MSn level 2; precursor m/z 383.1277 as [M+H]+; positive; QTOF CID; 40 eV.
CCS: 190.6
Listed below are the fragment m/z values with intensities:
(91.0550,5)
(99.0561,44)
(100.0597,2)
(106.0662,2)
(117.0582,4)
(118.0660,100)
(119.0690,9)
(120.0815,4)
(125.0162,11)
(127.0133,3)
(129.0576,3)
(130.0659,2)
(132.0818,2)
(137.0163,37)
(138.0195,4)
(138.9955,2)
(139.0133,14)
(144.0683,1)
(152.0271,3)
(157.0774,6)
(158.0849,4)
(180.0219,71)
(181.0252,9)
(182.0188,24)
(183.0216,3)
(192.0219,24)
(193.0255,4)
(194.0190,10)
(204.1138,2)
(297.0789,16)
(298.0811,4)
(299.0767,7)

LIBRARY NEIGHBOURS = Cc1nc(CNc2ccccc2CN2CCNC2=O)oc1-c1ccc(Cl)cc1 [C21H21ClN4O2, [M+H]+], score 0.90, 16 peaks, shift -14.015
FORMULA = C20H19ClN4O2
FRAGMENTS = 297.0789 C17H14ClN2O+; 192.0219 C10H7ClNO+; 180.0219 C9H7ClNO+; 125.0162 C7H6Cl+; 120.0815 C8H10N+; 118.0660 C8H8N+; 99.0561 C4H7N2O+; 91.0550 C7H7+
GROUPS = aniline nitrogen, urea, benzene ring, aryl chloride
SMILES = O=C1NCCN1Cc1ccccc1NCc1ncc(-c2ccccc2Cl)o1
